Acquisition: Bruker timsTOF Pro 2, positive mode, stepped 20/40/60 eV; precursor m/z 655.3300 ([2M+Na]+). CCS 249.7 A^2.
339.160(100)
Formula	C17H21FN4O
